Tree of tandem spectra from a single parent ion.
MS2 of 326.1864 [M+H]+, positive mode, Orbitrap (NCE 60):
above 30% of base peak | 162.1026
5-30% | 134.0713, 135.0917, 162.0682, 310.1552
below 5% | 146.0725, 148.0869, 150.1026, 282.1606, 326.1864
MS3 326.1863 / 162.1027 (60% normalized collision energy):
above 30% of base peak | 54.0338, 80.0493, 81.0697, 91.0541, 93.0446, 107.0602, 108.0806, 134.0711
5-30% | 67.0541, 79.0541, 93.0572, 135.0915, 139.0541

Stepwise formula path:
C19H24N3O2+, minus C10H12O2 gives C9H12N3+
Based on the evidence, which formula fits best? C19H23N3O2. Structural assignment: COc1cc2c(cc1OC)CN(c1ncnc3c1CCCC3)CC2.
